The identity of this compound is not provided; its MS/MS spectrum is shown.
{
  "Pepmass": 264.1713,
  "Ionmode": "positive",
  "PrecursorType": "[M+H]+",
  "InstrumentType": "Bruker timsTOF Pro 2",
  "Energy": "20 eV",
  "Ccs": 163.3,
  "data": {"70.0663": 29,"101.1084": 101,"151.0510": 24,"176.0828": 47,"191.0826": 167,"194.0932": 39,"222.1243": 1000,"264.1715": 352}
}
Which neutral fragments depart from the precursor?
C3H6 (propene) to 222.1243
Proposed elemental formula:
C14H21N3O2
Structure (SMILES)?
CC(C)Oc1cccnc1C(=O)N(C)C1CCNC1
